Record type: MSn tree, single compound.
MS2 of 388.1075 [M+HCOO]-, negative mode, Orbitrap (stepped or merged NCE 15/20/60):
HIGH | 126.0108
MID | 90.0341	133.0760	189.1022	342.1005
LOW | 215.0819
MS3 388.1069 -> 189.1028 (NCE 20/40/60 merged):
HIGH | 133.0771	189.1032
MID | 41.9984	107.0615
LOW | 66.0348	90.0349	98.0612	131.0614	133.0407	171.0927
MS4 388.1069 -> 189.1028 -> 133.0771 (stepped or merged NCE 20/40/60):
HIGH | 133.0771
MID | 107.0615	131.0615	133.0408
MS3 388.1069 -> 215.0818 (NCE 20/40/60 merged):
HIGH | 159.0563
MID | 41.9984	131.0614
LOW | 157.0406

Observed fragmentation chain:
C19H19ClN3O4- -(C8H6ClNO3)-> C11H13N2O- -(C3H4O)-> C8H9N2-
C19H19ClN3O4- -(C7H8ClNO2)-> C12H11N2O2-
- Elemental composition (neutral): C18H18ClN3O2
- Write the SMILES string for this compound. O=C(Nc1cccc(N2CCCCC2=O)c1)Nc1ccccc1Cl
